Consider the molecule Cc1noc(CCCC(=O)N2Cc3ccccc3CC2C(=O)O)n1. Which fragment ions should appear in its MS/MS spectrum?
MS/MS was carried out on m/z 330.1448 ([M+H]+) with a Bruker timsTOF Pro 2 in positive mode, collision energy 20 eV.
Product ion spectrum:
125.0713|0.026 = C6H9N2O+;
132.0810|0.102 = C9H10N+;
153.0664|1.000 = C7H9N2O2+;
178.0870|0.201 = C10H12NO2+;
330.1467|0.119 = C17H20N3O4+
Collision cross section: 174.7
